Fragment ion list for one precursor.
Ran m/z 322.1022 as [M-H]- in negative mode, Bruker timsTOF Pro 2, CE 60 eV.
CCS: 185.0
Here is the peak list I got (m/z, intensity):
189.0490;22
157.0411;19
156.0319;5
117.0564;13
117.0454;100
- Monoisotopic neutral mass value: 323.1092
- State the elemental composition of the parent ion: C18H16N3OS-
- Base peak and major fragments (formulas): 189.0490 C10H9N2S-, 117.0564 C8H7N-
- What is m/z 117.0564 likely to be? C8H7N-
- Neutral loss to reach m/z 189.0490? C8H7NO
- Formula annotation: C18H17N3OS
- Degrees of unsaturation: 12
- Substructure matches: amide, benzene ring, pyridine, thiazole
- Which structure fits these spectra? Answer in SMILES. Cc1csc(-c2cccc(NC(=O)CCc3ccccn3)c2)n1
